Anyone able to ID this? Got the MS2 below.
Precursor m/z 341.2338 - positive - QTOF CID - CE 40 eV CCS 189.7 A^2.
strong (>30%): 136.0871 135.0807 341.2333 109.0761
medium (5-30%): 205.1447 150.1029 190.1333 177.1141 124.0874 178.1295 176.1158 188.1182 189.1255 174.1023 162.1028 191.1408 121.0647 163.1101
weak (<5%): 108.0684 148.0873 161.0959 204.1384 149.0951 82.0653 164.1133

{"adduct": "[M+H]+", "formula": "C20H28N4O", "name": "1-(6-ethylpyrimidin-4-yl)-N-[(3-methoxy-4-methylphenyl)methyl]piperidin-4-amine", "smiles": "CCc1cc(N2CCC(NCc3ccc(C)c(OC)c3)CC2)ncn1"}
